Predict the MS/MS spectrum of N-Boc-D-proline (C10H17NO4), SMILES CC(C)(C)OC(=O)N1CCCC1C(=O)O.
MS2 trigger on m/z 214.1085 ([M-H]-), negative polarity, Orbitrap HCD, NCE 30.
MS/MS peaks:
{"data": [[40.019, 2], [57.034, 4], [60.993, 4], [66.034, 6], [73.065, 13], [96.045, 3], [112.004, 21], [112.040, 33], [114.056, 100], [140.035, 91], [214.109, 31]]}
